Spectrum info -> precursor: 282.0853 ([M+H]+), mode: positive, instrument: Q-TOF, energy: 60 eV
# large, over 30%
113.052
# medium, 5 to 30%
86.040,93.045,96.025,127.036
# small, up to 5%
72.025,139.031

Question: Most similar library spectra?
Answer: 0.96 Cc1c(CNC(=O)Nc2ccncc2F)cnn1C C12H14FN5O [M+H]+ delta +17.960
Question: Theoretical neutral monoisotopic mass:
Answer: 281.0776
Question: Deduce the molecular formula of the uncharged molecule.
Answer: C13H10F3N3O
Question: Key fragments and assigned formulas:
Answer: 139.031 C6H4FN2O+; 93.045 C5H5N2+
Question: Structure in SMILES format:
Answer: O=C(NCc1cc(F)ccc1F)Nc1ccncc1F
